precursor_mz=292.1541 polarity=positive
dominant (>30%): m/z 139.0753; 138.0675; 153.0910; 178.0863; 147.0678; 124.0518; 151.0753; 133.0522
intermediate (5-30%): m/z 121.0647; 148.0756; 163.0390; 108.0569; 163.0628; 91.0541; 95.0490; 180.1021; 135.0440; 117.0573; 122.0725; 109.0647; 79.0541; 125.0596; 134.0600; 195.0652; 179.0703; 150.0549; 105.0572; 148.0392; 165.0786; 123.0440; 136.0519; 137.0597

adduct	[M+H]+
formula	C16H21NO4
fragments	178.0863 C10H12NO2+; 153.0910 C9H13O2+; 147.0678 C9H9NO+; 139.0753 C8H11O2+; 138.0675 C8H10O2+
rdbe	7
smiles	COc1cc(OC)cc(C(C(=O)O)N2CC=C(C)CC2)c1
instrument	Orbitrap ID-X
collision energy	NCE 60%
